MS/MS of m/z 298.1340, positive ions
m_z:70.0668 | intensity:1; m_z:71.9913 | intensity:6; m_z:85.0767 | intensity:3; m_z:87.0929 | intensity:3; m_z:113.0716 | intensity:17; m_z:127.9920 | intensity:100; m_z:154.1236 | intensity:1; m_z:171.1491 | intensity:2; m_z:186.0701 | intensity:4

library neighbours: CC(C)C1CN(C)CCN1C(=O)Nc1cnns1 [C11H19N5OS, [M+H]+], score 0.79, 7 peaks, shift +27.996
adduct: [M+H]+
formula: C12H19N5O2S
fragments: 127.9920 C3H2N3OS+; 113.0716 C5H9N2O+; 87.0929 C4H11N2+; 85.0767 C4H9N2+
name: 4-(2,2-dimethylpropanoyl)-N-(1,2,3-thiadiazol-5-yl)piperazine-1-carboxamide
smiles: CC(C)(C)C(=O)N1CCN(C(=O)Nc2cnns2)CC1
instrument: Bruker timsTOF Pro 2
collision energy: 40 eV
ccs: 166.9
